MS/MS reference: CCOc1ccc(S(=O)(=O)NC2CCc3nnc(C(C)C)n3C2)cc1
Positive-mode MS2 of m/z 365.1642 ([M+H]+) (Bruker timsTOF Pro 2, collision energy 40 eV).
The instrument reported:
Intermediate (5-30%): 77.039 [C6H5+]	109.029	137.060	138.103 [C7H12N3+]	149.072	150.103 [C8H12N3+]	152.118 [C8H14N3+] | Dominant (>30%): 121.065 [C8H9O+]	125.095	164.119 [C9H14N3+]	185.027 [C8H9O3S+]	365.165 [C17H25N4O3S+]
Collision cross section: 188.1
